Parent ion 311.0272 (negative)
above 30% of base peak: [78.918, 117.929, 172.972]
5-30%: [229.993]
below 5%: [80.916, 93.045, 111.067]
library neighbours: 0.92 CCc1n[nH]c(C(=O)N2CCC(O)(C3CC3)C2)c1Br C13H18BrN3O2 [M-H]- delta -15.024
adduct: [M-H]-
formula: C10H13BrN6O
smiles: c1(CN(C)C(=O)c2[nH]nc(CC)c2Br)nnc[nH]1
instrument: Bruker timsTOF Pro 2
collision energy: 40 eV
ccs: 171.2
